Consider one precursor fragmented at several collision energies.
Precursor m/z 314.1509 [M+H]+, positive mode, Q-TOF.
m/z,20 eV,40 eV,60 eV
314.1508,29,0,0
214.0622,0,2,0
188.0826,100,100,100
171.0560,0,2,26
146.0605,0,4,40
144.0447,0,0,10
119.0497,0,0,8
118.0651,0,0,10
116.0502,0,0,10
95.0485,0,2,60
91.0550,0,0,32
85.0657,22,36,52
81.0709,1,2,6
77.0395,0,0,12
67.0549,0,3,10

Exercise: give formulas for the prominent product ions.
188.0826 C10H10N3O+, 171.0560 C10H7N2O+, 95.0485 C6H7O+, 91.0550 C7H7+, 85.0657 C5H9O+, 77.0395 C6H5+
Which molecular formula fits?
C17H19N3O3
Compound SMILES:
O=C(CC1CCCCO1)Nc1ncc(Oc2ccccc2)cn1
